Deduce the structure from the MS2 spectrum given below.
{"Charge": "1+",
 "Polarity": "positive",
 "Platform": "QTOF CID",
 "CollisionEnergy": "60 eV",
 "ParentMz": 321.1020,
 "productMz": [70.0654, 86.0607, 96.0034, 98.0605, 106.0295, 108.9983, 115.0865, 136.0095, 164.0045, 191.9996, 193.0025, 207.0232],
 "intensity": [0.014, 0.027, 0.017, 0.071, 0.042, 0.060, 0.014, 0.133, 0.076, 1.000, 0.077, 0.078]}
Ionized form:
[M+H]+
Exact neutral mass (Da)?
320.0943
Best-matching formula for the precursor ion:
C14H17N4O3S+
Label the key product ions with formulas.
207.0232 C9H7N2O2S+; 191.9996 C8H4N2O2S+; 136.0095 C6H4N2S+
Formula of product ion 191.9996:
C8H4N2O2S+
What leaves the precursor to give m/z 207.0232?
C5H10N2O
Write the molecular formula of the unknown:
C14H16N4O3S
RDBE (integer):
9
Substructure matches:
amide, methoxy, urea, benzene ring, pyrrolidine, thiazole
Please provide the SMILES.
COc1cccc2sc(NC(=O)N3CCC(C(N)=O)C3)nc12
Which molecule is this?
N1-(4-methoxy-1,3-benzothiazol-2-yl)pyrrolidine-1,3-dicarboxamide
